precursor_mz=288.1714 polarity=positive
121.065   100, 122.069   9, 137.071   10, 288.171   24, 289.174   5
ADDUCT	[M+H]+
CANDIDATE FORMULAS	C16H21N3O2 (+2.6 ppm), C11H22ClN7 (+5.6 ppm), C9H18FN9O (+8.0 ppm); 14 CHNOPSFCl formulas within 10 ppm
FORMULA	C16H21N3O2
FRAGMENTS	137.071 C7H9N2O+, 121.065 C8H9O+
RDBE	8
GROUPS	amide; methoxy; benzene ring; pyrazole
SMILES	COc1ccc(CN(C)C(=O)CCc2cnn(C)c2)cc1
INSTRUMENT	Bruker timsTOF Pro 2
COLLISION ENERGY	20 eV
CCS	164.5
